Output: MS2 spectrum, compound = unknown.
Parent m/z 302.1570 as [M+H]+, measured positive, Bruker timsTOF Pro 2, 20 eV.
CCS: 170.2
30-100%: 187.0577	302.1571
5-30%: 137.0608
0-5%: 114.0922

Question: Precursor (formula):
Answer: C15H22F2NO3+
Question: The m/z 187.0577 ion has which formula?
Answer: C9H9F2O2+
Question: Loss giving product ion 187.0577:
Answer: C6H13NO
Question: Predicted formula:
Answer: C15H21F2NO3
Question: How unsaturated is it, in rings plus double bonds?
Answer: 5
Question: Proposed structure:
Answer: COc1cc(CN2CCC(CO)CC2)ccc1OC(F)F
Question: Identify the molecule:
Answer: (1-{[4-(difluoromethoxy)-3-methoxyphenyl]methyl}piperidin-4-yl)methanol
